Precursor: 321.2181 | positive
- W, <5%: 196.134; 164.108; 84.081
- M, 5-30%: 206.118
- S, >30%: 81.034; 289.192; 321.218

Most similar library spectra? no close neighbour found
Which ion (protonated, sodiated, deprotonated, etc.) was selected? [M+H]+
Predicted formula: C18H28N2O3
What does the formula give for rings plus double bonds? 6
Molecular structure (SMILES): C(NC(=O)N(Cc1ccoc1)C1CCCCC1)C1(OC)CCC1
Instrument: Bruker timsTOF Pro 2
Which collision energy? 20/40/60 eV combined
Collision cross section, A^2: 178.0
